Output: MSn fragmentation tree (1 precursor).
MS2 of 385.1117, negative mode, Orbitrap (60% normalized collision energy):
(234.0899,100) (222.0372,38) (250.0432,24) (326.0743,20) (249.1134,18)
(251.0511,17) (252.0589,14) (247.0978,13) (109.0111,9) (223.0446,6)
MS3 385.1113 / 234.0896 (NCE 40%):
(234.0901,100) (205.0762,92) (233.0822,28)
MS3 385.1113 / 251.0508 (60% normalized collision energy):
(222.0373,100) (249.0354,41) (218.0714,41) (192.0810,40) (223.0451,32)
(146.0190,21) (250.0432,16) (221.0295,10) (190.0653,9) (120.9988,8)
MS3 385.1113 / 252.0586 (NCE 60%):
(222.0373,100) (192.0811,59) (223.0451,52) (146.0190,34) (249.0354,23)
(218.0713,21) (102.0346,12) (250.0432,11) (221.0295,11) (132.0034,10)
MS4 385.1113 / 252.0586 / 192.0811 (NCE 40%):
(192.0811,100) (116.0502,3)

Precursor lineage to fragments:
C22H17N4OS-, minus C8H7NO gives C14H10N3S-, minus N2S gives C14H10N-
Adduct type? [M-H]-. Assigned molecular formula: C22H18N4OS. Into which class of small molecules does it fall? Thioethers / Aryl thioethers. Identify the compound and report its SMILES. c1ccc(C(=O)NC)c(Sc2ccc3c(C=Cc4ccccn4)n[nH]c3c2)c1. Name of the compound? Axitinib.
